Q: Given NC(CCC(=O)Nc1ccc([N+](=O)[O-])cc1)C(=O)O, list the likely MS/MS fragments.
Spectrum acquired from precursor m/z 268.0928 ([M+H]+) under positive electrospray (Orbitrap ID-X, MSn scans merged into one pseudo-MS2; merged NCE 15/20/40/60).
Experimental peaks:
<peaks>
(268.094 12)
(139.050 16)
(130.050 54)
(122.047 34)
(92.049 20)
(84.044 100)
(65.039 23)
(56.049 27)
</peaks>
